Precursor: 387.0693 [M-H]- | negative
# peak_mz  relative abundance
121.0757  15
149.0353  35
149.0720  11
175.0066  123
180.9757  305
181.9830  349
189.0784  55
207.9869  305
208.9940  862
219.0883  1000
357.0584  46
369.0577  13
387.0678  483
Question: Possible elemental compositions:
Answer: C18H17ClN4O2S (+1.3 ppm), C18H16F4O3S (+2.4 ppm), C19H18ClN2O3P (+5.7 ppm), C9H15F6N4O4P (+7.9 ppm); 201 CHNOPSFCl formulas within 10 ppm
Question: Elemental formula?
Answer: C18H17ClN4O2S
Question: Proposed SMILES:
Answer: Cn1nccc1C1OCCC1C(=O)Nc1ncc(-c2ccc(Cl)cc2)s1
Question: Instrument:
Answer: Bruker timsTOF Pro 2
Question: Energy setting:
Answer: 40 eV
Question: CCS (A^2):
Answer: 207.2
